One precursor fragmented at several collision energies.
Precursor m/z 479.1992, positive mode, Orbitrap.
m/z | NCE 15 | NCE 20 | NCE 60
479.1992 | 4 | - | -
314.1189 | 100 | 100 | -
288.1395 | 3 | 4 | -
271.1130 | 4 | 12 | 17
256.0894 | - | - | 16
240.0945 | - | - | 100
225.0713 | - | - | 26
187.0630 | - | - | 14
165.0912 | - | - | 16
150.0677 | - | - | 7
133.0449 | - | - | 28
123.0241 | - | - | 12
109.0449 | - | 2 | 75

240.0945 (C16H13FO+) becomes the base peak at high energy, while 314.1189 (C18H17FNO3+) holds that role at low energy.
{"adduct": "[M+H]+", "formula": "C27H27FN2O5", "smiles": "COc1cc2c(cc1OC)C(c1ccc(F)cc1)N(C(=O)NC(Cc1ccccc1)C(=O)O)CC2"}
